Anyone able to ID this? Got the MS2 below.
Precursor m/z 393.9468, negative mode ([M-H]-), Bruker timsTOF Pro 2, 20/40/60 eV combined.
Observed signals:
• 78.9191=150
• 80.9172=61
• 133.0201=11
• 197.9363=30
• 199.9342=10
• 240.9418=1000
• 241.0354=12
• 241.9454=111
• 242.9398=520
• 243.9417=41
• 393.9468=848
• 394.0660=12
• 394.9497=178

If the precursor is [M-H]-, then M = 393.9468 + 1.0073 = 394.9541 Da.
The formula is C15H8BrF2N3OS (+0.3 ppm, RDBE 12).
Explained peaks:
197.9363 C7H2BrFN-, loss of C8H5FN2OS
78.9191 Br-, loss of C15H7F2N3OS; bromide
Name: 3-bromo-5-fluoro-N-[3-(4-fluorophenyl)-1,2,4-thiadiazol-5-yl]benzamide; Formula: C15H8BrF2N3OS; SMILES: O=C(Nc1nc(-c2ccc(F)cc2)ns1)c1cc(F)cc(Br)c1
